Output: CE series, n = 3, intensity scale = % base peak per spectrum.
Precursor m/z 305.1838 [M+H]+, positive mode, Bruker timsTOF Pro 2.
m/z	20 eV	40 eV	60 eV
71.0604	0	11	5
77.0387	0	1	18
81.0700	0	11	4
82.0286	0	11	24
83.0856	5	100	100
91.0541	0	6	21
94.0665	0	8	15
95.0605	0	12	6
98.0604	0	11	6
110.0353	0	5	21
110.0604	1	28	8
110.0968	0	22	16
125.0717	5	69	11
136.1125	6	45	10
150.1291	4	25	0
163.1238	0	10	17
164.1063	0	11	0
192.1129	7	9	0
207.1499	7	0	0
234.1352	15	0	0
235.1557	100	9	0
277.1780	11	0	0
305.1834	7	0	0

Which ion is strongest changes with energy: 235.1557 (C12H19N4O+) at the low end, 83.0856 (C6H11+) at the high end.
Q: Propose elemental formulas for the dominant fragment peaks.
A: 235.1557 C12H19N4O+, 110.0353 C4H4N3O+, 83.0856 C6H11+, 81.0700 C6H9+
Q: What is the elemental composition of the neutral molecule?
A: C13H20N8O
Q: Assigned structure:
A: Cc1c(C(=O)NCCn2ncnn2)nnn1CC1CCCC1
